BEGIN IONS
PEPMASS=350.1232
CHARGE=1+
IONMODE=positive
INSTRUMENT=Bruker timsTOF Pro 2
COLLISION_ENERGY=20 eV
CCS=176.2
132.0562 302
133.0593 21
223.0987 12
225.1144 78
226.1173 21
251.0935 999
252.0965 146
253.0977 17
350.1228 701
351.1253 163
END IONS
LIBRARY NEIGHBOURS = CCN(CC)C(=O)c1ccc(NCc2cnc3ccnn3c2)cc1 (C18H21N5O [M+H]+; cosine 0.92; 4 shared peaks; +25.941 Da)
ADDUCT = [M+H]+
CANDIDATE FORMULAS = C15H21F2NO4S (0.0 ppm), C9H21ClFN5O6 (-1.5 ppm), C16H14F3N5O (+2.5 ppm), C15H19ClF3N3O (-2.7 ppm); 76 CHNOPSFCl formulas within 10 ppm
FORMULA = C16H14F3N5O
FRAGMENTS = 251.0935 C14H11N4O+; 132.0562 C7H6N3+
SMILES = O=C(NCC(F)(F)F)c1ccccc1NCc1cn2cccnc2n1
